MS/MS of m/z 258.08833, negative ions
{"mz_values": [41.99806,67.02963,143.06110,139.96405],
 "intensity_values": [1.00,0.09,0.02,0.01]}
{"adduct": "[M-H]-", "neutral_mass": "259.0957", "candidate_formulas": "C13H13N3O3 (-0.3 ppm), C11H15F2N3S (+0.5 ppm), C6H19ClN5O2P (-3.4 ppm); 11 CHNOPSFCl formulas within 5 ppm", "formula": "C13H13N3O3", "groups": "carboxylic acid, amide, benzene ring, imidazole", "smiles": "O=C(O)CCNC(=O)c1cccc(-n2ccnc2)c1", "instrument": "Orbitrap ID-X", "collision_energy": "NCE 60%"}
